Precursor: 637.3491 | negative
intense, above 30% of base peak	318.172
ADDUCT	[2M-H]-
FORMULA	C18H25NO4
PRECURSOR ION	C36H49N2O8-
FRAGMENTS	318.172 C18H24NO4-
INSTRUMENT	Bruker timsTOF Pro 2
COLLISION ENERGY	20 eV
CCS	255.6
